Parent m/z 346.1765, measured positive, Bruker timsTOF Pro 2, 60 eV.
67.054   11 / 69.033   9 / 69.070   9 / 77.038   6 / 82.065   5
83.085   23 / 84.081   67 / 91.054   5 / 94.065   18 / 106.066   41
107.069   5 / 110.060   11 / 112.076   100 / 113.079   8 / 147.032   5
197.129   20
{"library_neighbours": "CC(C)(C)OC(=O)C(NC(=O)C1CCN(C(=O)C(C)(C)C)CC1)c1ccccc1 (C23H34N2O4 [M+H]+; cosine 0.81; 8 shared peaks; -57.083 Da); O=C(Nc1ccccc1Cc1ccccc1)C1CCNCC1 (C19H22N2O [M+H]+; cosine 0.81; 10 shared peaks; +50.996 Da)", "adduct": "[M+H]+", "formula": "C18H23N3O4", "rdbe": "9", "smiles": "COc1cc(C#N)ccc1OCCCC(=O)N1CCC(C(N)=O)CC1", "name": "1-[4-(4-cyano-2-methoxyphenoxy)butanoyl]piperidine-4-carboxamide"}
